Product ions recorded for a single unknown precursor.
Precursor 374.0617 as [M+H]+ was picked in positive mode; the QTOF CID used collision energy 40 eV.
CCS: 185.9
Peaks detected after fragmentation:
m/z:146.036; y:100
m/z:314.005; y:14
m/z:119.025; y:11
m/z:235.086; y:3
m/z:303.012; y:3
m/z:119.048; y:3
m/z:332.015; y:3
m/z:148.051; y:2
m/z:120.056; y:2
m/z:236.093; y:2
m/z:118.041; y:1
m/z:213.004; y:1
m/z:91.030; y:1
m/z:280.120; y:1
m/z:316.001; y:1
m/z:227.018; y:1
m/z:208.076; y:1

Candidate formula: C16H16BrN5O. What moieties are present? amide, aniline nitrogen, benzene ring, pyridine, aryl bromide. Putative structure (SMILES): CC(C)Nc1ccc(Br)cc1NC(=O)c1ccc2nncn2c1. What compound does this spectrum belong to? N-{5-bromo-2-[(propan-2-yl)amino]phenyl}-[1,2,4]triazolo[4,3-a]pyridine-6-carboxamide.
